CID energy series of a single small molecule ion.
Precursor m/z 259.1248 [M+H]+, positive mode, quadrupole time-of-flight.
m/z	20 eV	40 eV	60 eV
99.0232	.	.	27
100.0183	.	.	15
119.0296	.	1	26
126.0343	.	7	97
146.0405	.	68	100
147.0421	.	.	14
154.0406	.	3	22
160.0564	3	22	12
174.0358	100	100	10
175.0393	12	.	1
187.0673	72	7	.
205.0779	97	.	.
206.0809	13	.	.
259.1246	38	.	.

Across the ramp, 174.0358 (C10H5FNO+) is the base peak at the low end and 146.0405 (C9H5FN+) at the high end.
Formula: C15H15FN2O
Predicted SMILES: CN(CC1CC1)C(=O)c1cc(F)cc2cccnc12
Identify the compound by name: N-(cyclopropylmethyl)-6-fluoro-N-methylquinoline-8-carboxamide
